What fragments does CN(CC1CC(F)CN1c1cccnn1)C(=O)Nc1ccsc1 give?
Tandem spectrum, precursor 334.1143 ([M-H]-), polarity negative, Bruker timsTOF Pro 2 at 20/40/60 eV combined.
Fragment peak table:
30-100% at m/z 314.110,155.029,98.007,94.041.
5-30% at m/z 189.114,120.057,96.999.
